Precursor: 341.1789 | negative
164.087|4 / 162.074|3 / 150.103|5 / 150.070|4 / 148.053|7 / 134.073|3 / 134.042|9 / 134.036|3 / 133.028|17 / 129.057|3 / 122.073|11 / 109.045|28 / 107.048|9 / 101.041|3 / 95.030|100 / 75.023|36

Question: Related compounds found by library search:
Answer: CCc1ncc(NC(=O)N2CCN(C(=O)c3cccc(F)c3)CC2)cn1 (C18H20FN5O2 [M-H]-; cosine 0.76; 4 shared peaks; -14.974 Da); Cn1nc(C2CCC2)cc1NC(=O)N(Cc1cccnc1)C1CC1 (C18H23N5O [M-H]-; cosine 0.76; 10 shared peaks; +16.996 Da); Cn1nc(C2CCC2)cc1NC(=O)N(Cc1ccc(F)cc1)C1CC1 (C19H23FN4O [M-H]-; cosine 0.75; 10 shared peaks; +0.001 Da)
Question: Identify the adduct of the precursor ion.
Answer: [M-H]-
Question: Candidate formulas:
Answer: C19H23FN4O (+1.7 ppm), C22H22N4 (+5.1 ppm), C14H26N6O2S (+7.0 ppm), C14H30O9 (-8.2 ppm); 42 CHNOPSFCl formulas within 10 ppm
Question: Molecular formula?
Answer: C19H23FN4O
Question: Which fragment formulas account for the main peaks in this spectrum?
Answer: 133.028 C6H3N3O-; 122.073 C6H8N3-; 109.045 C7H6F-; 95.030 C6H4F-; 75.023 C6H3-
Question: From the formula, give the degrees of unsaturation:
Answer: 10
Question: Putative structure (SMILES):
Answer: Cn1nc(C2CCC2)cc1NC(=O)N(Cc1cccc(F)c1)C1CC1
Question: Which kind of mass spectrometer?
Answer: Bruker timsTOF Pro 2
Question: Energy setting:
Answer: 60 eV
Question: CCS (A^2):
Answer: 191.4
